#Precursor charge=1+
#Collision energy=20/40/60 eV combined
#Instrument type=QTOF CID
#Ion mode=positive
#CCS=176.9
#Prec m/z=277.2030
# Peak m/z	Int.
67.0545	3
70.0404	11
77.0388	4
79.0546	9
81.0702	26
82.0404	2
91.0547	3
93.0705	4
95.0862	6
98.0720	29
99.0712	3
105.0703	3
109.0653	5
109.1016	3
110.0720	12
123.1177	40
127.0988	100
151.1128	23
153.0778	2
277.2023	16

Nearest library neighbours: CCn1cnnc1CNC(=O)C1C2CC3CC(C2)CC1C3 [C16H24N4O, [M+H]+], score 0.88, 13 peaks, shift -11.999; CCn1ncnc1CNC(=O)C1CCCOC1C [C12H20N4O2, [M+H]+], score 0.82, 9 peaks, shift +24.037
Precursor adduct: [M+H]+
Proposed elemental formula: C15H24N4O
Parent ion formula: C15H25N4O+
Determine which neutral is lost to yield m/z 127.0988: C10H14O
Predicted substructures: amide
What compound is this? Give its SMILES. CCn1cnnc1CNC(=O)C1C(C=C(C)C)C1(C)C
